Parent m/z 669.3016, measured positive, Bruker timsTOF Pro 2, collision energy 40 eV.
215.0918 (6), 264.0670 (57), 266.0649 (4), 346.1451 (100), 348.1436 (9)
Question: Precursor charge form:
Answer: [2M+Na]+
Question: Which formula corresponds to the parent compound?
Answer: C17H25NO3S
Question: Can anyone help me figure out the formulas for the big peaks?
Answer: 346.1451 C17H25NNaO3S+, 264.0670 C11H15NNaO3S+
Question: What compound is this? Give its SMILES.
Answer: CCOc1cccc(CNC(=O)CS(=O)C2CCCCC2)c1
